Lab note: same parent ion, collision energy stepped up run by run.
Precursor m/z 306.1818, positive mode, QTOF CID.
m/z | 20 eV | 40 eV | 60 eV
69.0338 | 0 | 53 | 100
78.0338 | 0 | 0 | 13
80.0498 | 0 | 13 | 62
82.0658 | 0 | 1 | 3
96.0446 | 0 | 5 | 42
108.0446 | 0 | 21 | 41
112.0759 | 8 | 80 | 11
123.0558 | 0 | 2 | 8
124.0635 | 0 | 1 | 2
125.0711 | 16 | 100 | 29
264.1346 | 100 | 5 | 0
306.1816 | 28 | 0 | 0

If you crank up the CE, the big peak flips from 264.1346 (C13H18N3O3+) to 69.0338 (C4H5O+).
Question: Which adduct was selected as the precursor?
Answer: [M+H]+
Question: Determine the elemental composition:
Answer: C16H23N3O3
Question: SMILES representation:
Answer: CCCOc1cc(CNC(=O)C2CC(C)CC(=O)N2)ccn1
